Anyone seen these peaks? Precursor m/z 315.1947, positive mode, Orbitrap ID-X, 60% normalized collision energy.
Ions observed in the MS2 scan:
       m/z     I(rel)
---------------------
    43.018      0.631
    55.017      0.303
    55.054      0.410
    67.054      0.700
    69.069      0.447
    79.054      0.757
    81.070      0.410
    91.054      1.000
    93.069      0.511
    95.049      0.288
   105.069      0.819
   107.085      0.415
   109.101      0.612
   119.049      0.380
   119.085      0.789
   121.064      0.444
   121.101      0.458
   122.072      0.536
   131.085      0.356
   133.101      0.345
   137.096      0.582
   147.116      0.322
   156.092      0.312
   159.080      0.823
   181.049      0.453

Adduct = [M+H]+
Neutral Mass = 314.1882
Formula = C20H26O3
Fragments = 159.080 C11H11O+, 105.069 C8H9+, 91.054 C7H7+
Groups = carboxylic acid; ketone
Smiles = CC(C=CC1=C(C)C(=O)CCC1(C)C)=CC=CC(C)=CC(=O)O
Name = 4-Oxoretinoic acid
